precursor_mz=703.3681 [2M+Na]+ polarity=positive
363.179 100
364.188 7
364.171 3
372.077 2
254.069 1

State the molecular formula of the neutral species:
C19H24N4O2
What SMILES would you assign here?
O=C(Nc1ccc(CN2CCOCC2)cc1)c1[nH]nc2c1CCCC2
Instrument:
Bruker timsTOF Pro 2
Collision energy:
20 eV
CCS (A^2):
281.5
